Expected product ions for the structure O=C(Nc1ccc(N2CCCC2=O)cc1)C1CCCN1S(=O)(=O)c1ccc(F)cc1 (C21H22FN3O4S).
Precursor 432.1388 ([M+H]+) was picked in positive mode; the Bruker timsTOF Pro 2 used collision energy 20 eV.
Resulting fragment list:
[177.1027,16] <C10H13N2O+>
[228.0494,100] <C10H11FNO2S+>
[230.0464,6]
[432.1397,36] <C21H23FN3O4S+>
